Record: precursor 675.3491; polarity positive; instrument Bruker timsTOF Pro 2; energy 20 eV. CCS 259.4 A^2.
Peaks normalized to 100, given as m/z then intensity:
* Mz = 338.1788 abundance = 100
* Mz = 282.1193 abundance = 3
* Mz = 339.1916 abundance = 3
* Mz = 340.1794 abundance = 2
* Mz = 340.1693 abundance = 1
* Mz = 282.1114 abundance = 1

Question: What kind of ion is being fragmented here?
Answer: [2M+H]+
Question: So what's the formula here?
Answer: C18H27NO3S
Question: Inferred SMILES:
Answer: CC1(CNC(=O)CS(=O)(=O)C(C)(C)C)CCCc2ccccc21
